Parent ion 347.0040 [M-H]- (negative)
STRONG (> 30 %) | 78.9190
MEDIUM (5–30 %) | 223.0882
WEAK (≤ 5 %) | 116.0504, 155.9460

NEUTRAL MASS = 348.0110
FORMULA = C15H13BrN2O3
PRECURSOR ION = C15H12BrN2O3-
FRAGMENTS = 223.0882 C14H11N2O-, 155.9460 C5H3BrN-, 116.0504 C8H6N-, 78.9190 Br-
RDBE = 10
GROUPS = carboxylic acid; amide; benzene ring; pyridine; aryl bromide
SMILES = O=C(NC(Cc1ccccc1)C(=O)O)c1cncc(Br)c1
NAME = (2R)-2-[(5-bromopyridin-3-yl)formamido]-3-phenylpropanoic acid
INSTRUMENT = Bruker timsTOF Pro 2
COLLISION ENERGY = 40 eV
CCS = 172.2
